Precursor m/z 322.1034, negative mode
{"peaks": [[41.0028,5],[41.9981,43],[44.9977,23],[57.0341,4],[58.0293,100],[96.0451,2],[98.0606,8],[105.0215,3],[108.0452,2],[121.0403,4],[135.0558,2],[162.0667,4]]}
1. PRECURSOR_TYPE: [M+HCOO]-
2. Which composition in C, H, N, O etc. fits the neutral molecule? C13H15N3O4
3. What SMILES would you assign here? CC(=O)NC1CCN(C(=O)c2ccc(C(=O)O)nc2)C1
4. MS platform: Orbitrap ID-X
5. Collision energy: NCE 60
